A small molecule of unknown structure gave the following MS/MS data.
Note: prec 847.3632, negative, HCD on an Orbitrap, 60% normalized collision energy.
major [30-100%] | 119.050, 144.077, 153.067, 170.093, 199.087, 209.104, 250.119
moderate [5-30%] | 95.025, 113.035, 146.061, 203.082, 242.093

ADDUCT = [M+HCOO]-
NEUTRAL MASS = 802.3650
FORMULA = C40H50N8O10
GROUPS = amide, phenol, alcohol, primary amine, benzene ring, pyrrolidine
SMILES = CC(NC(=O)C(N)Cc1ccc(O)cc1)C(=O)NC(Cc1ccccc1)C(=O)NCC(=O)NC(Cc1ccc(O)cc1)C(=O)N1CCCC1C(=O)NC(CO)C(N)=O
NAME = Dermorphin
